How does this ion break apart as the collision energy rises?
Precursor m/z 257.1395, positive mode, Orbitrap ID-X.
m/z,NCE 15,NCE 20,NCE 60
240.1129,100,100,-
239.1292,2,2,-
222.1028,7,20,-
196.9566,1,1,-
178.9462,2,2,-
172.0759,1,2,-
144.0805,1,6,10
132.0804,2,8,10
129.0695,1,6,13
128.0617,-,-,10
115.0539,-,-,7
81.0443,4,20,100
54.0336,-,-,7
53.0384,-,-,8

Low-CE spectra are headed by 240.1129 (C14H14N3O+); high-CE spectra are headed by 81.0443 (C4H5N2+).
Q: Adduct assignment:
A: [M+H]+
Q: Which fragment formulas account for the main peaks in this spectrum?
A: 240.1129 C14H14N3O+, 222.1028 C14H12N3+, 132.0804 C9H10N+, 81.0443 C4H5N2+
Q: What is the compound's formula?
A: C14H16N4O
Q: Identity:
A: N-[(1R,2R)-1-amino-2,3-dihydro-1H-inden-2-yl]-2-(1H-pyrazol-1-yl)acetamide
Q: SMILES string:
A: NC1c2ccccc2CC1NC(=O)Cn1cccn1
